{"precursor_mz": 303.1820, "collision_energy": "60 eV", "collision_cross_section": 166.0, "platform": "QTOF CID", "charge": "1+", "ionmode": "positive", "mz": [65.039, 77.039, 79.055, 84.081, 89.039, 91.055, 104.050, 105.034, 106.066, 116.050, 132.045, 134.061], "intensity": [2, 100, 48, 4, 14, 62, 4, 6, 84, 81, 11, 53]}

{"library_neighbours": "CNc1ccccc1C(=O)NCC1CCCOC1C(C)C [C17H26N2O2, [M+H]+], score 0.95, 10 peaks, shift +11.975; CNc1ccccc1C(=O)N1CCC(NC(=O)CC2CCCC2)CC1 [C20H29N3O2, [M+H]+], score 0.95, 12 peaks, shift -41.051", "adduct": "[M+H]+", "neutral_mass": "302.1743", "formula": "C16H22N4O2", "diagnostic_ions": "105.034 = benzoyl; 84.081 = tetrahydropyridinium (piperidine type); 77.039 = phenyl", "name": "1-{1-[2-(methylamino)benzoyl]piperidin-4-yl}imidazolidin-2-one", "smiles": "CNc1ccccc1C(=O)N1CCC(N2CCNC2=O)CC1"}
